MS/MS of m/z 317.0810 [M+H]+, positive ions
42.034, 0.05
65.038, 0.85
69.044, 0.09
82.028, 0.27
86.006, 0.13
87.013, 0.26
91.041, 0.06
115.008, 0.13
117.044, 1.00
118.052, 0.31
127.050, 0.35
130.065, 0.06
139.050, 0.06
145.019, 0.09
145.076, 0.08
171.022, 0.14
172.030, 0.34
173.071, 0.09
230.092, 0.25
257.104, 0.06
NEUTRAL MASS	316.0742
CANDIDATE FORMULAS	C18H14F2OS (+1.2 ppm), C13H12N6O2S (-1.6 ppm), C13H9F5N4 (-3.2 ppm); 37 CHNOPSFCl formulas within 5 ppm
FORMULA	C13H12N6O2S
PRECURSOR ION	C13H13N6O2S+
RDBE	11
SMILES	Cn1c(Sc2nnnn2-c2ccccc2)cc(=O)n(C)c1=O
INSTRUMENT	Orbitrap ID-X
COLLISION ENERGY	60% (normalized)
